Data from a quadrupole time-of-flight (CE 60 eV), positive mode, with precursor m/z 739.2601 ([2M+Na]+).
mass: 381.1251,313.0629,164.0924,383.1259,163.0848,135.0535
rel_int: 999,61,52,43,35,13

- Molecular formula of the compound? C19H22N2O3S
- Peak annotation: 163.0848 C7H12N2NaO+
- Identify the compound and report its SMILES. NC(=O)CN(C1CCCC1)S(=O)(=O)c1ccccc1-c1ccccc1
